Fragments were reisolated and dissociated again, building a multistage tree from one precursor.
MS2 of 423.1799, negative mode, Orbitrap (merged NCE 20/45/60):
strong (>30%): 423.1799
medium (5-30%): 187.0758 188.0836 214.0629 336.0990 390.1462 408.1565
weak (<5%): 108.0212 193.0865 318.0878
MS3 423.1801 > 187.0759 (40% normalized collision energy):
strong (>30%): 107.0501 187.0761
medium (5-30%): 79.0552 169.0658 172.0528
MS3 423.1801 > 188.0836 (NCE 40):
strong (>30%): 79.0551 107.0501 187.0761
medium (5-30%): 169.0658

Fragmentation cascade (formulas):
C25H27O6- -(C13H16O4)-> C12H11O2-
C25H27O6- -(C13H15O4)-> C12H12O2-
adduct: [M-H]-
formula: C25H28O6
smiles: COc1c(CC(=O)c2cc3c(cc2O)OC(C)(C)C(O)C3)ccc2c1C=CC(C)(C)O2
name: Dihydromunduletone
